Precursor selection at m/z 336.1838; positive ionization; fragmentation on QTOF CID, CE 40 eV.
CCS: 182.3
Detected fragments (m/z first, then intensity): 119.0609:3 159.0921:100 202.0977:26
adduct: [M+H]+
formula: C16H22FN5O2
smiles: C(Cc1nn(C)c2ccccc12)NC(=O)NC(C)C(=O)NCCF
